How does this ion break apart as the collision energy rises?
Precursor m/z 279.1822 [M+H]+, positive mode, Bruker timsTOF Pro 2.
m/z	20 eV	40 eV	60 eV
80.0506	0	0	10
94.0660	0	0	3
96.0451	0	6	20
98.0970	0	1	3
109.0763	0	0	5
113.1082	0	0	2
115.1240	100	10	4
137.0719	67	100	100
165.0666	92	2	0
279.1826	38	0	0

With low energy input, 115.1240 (C6H15N2+) is the prominent product ion; with high energy input, 137.0719 (C7H9N2O+) is.
Give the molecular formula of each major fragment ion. 165.0666 C8H9N2O2+; 137.0719 C7H9N2O+; 115.1240 C6H15N2+; 96.0451 C5H6NO+; 80.0506 C5H6N+
Chemical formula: C14H22N4O2
Structural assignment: Cc1nc(C)c(CC(=O)N2CCN(C)CC2C)c(=O)[nH]1
